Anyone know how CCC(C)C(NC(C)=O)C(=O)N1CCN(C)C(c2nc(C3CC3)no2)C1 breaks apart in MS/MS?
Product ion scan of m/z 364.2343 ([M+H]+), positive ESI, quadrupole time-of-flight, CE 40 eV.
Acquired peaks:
- dominant [> 30 %]: 128.108 [C7H14NO+],99.092 [C5H11N2+],86.097 [C5H12N+]
- intermediate [5–30 %]: 84.069 [C4H8N2+]
- minor [≤ 5 %]: 83.061 [C4H7N2+],70.066 [C4H8N+]
